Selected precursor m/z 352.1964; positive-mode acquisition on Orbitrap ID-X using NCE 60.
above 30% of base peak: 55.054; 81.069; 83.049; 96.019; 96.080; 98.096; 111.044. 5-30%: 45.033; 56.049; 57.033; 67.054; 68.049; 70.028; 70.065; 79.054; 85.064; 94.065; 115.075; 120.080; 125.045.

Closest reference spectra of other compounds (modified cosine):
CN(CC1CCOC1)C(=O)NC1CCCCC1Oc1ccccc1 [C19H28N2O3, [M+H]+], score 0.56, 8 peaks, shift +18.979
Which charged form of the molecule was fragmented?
[M+H]+
Possible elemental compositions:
C17H26FN5S (-0.5 ppm), C10H26N9O3P (-1.4 ppm), C11H26ClN9O2 (-1.9 ppm), C16H25N5O4 (-4.4 ppm); 15 CHNOPSFCl formulas within 5 ppm
Elemental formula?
C16H25N5O4
Structure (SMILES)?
COC1(C(=O)NC2CCN(C(=O)c3cn[nH]n3)C(C)C2)CCCOC1
